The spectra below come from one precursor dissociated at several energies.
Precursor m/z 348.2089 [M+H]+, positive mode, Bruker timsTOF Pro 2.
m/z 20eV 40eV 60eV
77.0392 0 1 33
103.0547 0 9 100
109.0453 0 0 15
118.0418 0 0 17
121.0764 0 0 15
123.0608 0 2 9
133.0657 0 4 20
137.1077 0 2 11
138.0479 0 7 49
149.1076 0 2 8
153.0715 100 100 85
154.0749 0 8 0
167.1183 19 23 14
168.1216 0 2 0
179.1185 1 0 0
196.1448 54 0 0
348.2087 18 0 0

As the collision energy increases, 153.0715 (C9H10FO+) gives way to 103.0547 (C8H7+) as the dominant ion.
FRAGMENTS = 196.1448 C10H18N3O+, 167.1183 C9H15N2O+, 153.0715 C9H10FO+, 137.1077 C8H13N2+, 121.0764 C7H9N2+, 109.0453 C7H6F+, 103.0547 C8H7+
FORMULA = C19H26FN3O2
NAME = {[(2R,3S)-2-(1-ethyl-1H-imidazol-2-yl)oxolan-3-yl]methyl}[1-(2-fluoro-4-methoxyphenyl)ethyl]amine
SMILES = n1ccn(CC)c1C1OCCC1CNC(C)c1ccc(OC)cc1F
